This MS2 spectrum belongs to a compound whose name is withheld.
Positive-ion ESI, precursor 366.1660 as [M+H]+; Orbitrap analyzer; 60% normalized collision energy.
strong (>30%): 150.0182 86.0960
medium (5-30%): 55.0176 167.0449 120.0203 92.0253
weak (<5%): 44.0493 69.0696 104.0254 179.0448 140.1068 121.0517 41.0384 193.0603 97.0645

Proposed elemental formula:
C17H23N3O6
Structure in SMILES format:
COC(=O)C(CC(C)C)NC(=O)CCNC(=O)c1ccc([N+](=O)[O-])cc1
